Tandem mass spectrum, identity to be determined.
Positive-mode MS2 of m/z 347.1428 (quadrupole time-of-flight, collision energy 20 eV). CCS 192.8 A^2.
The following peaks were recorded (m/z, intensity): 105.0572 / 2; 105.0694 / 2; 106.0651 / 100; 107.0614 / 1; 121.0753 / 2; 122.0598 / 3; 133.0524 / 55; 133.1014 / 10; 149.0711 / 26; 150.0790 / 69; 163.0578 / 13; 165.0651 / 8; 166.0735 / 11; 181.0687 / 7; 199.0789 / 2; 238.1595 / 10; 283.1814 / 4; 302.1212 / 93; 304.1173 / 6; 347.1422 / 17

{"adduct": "[M+H]+", "neutral_mass": "346.1351", "precursor_ion": "C18H23N2O3S+", "fragments": "302.1212 C17H20NO2S+, 150.0790 C8H10N2O+, 149.0711 C8H9N2O+, 133.0524 C8H7NO+, 106.0651 C7H8N+", "neutral_losses": "CH3NO (formamide (or NH3 + CO)) to 302.1212", "formula": "C18H22N2O3S", "rdbe": "9", "groups": "amide; aniline nitrogen; sulfonamide; benzene ring", "smiles": "CCc1cccc(CC)c1S(=O)(=O)Nc1ccc(CC(N)=O)cc1"}
